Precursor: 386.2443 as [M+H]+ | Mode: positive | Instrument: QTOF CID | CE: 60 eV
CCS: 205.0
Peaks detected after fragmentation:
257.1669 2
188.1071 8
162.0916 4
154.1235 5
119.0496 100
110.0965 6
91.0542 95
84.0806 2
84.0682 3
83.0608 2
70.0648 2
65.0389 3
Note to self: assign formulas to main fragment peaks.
188.1071 C12H14NO+, 162.0916 C10H12NO+, 154.1235 C9H16NO+, 119.0496 C8H7O+, 110.0965 C7H12N+, 91.0542 C7H7+, 65.0389 C5H5+
Composition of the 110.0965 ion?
C7H12N+
Neutral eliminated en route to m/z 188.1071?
C10H18N2O2
Key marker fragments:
84.0806 = tetrahydropyridinium (piperidine type)
What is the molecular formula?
C22H31N3O3
What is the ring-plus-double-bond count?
9
Substructure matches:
amide; lactam; tertiary amine; benzene ring; piperazine
What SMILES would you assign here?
Cc1cccc(C(=O)N2CCN(C3CCCN(C4CCOCC4)C3=O)CC2)c1
